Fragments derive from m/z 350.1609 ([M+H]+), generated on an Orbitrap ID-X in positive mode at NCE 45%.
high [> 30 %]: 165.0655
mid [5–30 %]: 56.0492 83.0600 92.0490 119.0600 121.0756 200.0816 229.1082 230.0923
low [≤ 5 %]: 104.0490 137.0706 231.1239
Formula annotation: C19H19N5O2
Structure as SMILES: Cc1c(NC(=O)c2cc3c(nn2)CCC3)c(=O)n(-c2ccccc2)n1C
